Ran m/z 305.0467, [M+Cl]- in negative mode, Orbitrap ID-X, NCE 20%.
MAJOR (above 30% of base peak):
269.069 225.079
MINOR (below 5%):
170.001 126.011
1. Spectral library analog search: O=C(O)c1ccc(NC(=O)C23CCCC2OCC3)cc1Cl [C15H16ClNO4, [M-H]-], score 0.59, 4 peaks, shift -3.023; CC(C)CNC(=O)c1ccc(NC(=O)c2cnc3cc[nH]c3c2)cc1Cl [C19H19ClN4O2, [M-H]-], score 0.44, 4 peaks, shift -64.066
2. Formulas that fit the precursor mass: C9H18O7S (-0.1 ppm), C12H15ClN2O3 (+0.7 ppm), C10H11FN4O4 (+3.2 ppm), C7H16Cl2N6O (+3.8 ppm), C6H16ClN6O2P (+4.5 ppm); 15 CHNOPSFCl formulas within 5 ppm
3. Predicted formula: C12H15ClN2O3
4. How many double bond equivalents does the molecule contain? 6
5. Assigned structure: C(=O)(Nc1ccc(Cl)c(C(=O)O)c1)NC(C)(C)C
